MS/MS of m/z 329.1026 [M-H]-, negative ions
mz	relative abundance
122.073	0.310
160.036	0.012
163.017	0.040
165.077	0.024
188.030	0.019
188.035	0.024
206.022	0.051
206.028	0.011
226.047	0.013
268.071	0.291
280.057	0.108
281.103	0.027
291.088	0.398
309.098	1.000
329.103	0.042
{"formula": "C14H14F4N4O", "neutral_losses": "FH (hydrogen fluoride) to 309.098", "rdbe": "8", "groups": "amide, benzene ring, trifluoromethyl, aryl fluoride", "smiles": "CCC(NC(=O)c1cccc(C(F)(F)F)c1F)c1nc(C)n[nH]1", "name": "2-fluoro-N-[1-(3-methyl-1H-1,2,4-triazol-5-yl)propyl]-3-(trifluoromethyl)benzamide", "instrument": "Bruker timsTOF Pro 2", "collision_energy": "20 eV", "ccs": "174.6"}
